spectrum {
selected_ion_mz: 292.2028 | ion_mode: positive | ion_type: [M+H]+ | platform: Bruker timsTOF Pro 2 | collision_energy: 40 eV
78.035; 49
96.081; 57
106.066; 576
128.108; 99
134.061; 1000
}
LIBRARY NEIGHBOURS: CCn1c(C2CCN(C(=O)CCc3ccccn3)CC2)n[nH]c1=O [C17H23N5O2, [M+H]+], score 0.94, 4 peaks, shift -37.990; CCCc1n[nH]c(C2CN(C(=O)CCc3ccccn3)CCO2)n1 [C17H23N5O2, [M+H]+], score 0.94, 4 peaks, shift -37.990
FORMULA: C16H25N3O2
FRAGMENTS: 134.061 C8H8NO+, 128.108 C7H14NO+, 106.066 C7H8N+, 96.081 C6H10N+, 78.035 C5H4N+
SMILES: COC1CC(CN(C)C(=O)CCc2ccccn2)N(C)C1
NAME: N-{[(2S,4S)-4-methoxy-1-methylpyrrolidin-2-yl]methyl}-N-methyl-3-(pyridin-2-yl)propanamide
